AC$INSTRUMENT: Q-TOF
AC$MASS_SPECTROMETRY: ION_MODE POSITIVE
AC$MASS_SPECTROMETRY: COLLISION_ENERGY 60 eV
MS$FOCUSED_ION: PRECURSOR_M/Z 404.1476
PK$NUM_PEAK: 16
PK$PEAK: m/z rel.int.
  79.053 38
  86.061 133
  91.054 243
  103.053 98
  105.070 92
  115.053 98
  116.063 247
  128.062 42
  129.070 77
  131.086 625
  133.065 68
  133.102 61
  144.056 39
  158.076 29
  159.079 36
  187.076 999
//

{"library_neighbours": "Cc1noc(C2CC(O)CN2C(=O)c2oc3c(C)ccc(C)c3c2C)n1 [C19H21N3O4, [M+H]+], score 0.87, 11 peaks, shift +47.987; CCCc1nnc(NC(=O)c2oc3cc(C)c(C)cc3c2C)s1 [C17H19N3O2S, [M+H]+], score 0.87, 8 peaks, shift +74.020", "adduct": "[M+Na]+", "formula": "C22H23NO5", "smiles": "Cc1ccc(C)c2c(C)c(C(=O)NCCc3ccc(OCC(=O)O)cc3)oc12", "name": "2-(4-{2-[(3,4,7-trimethyl-1-benzofuran-2-yl)formamido]ethyl}phenoxy)acetic acid"}
